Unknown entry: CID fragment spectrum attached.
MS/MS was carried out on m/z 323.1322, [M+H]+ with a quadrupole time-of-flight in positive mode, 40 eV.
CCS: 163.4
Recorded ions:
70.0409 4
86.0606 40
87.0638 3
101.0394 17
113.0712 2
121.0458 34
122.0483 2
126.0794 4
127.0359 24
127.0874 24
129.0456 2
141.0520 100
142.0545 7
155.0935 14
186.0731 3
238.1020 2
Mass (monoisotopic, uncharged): 322.1241. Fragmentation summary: 141.0520 C8H7F2+, 127.0359 C7H5F2+, 86.0606 C4H8NO+, 70.0409 C2H4N3+. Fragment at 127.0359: C7H5F2+. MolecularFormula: C15H16F2N4O2. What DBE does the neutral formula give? 9. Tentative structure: C(Cc1cc(F)ccc1F)C(=O)NC1COCC1n1ccnn1.
